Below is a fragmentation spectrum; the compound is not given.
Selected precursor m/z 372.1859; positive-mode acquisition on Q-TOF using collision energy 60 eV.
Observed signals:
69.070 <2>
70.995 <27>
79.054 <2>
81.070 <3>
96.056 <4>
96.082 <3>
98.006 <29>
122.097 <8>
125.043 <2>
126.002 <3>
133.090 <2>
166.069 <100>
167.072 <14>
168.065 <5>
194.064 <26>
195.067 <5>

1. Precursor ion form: [M+H]+
2. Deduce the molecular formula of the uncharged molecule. C19H25N5OS
3. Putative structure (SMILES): Cc1nc(C2CCCC2)sc1C(=O)N1CCC(Nc2cccnn2)CC1
4. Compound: N-[1-(2-cyclopentyl-4-methyl-1,3-thiazole-5-carbonyl)piperidin-4-yl]pyridazin-3-amine
